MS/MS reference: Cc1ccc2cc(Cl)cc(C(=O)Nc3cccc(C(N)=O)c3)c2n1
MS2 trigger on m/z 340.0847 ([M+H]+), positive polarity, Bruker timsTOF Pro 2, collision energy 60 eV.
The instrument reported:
    75.023   3%
    92.049   2%
    114.046   8%
    140.050   29%
    141.058   100%
    149.016   40%
    176.026   28%
    204.022   11%
